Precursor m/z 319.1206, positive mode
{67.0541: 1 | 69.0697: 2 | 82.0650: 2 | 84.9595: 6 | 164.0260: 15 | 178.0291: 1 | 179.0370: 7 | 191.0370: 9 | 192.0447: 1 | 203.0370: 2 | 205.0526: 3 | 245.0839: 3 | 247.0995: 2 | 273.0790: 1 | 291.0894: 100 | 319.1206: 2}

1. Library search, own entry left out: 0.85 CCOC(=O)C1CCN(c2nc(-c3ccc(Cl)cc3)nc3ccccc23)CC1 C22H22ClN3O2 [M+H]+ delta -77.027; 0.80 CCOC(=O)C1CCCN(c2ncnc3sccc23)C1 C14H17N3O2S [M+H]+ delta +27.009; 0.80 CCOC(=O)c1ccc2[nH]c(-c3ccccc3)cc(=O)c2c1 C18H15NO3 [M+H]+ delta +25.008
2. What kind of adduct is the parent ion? [M+H]+
3. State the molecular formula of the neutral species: C17H19ClN2O2
4. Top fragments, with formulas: 291.0894 C15H16ClN2O2+, 245.0839 C14H14ClN2+, 205.0526 C11H10ClN2+, 191.0370 C10H8ClN2+, 179.0370 C9H8ClN2+, 164.0260 C9H7ClN+
5. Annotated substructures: ester, benzene ring, pyridine, piperidine, aryl chloride
6. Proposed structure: C1CN(c2ccnc3cc(Cl)ccc23)CCC1C(=O)OCC
7. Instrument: Orbitrap ID-X
8. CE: NCE 60%
